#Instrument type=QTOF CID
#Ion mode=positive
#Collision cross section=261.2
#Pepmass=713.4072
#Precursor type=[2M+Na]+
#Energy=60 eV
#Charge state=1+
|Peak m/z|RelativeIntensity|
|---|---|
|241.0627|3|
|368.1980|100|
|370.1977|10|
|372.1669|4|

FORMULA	C16H31N3O3S
FRAGMENTS	368.1980 C16H31N3NaO3S+
GROUPS	sulfonamide, urea, piperidine, long alkyl chain
NAME	1-cyclooctyl-3-(1-methanesulfonyl-3-methylpiperidin-4-yl)urea
SMILES	CC1CN(S(C)(=O)=O)CCC1NC(=O)NC1CCCCCCC1
